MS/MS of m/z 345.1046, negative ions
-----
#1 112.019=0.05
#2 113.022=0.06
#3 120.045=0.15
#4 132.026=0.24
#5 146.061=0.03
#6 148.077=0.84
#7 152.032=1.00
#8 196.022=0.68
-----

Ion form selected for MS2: [M-H]-. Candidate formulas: C18H16F2N2O3 (-3.0 ppm), C15H26Cl2F2S (+5.3 ppm), C19H14F4N2 (+7.4 ppm); 89 CHNOPSFCl formulas within 10 ppm. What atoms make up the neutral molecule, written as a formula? C18H16F2N2O3. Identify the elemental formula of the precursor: C18H15F2N2O3-. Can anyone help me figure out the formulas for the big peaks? 196.022 C9H4F2NO2-, 152.032 C8H4F2N-, 148.077 C9H10NO-, 120.045 C7H6NO-, 113.022 C6H3F2-. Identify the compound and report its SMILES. C1Cc2cccc(O)c2N(C(=O)CNC(=O)c2cc(F)cc(F)c2)C1. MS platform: Bruker timsTOF Pro 2. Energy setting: 40 eV. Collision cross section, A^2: 178.1.
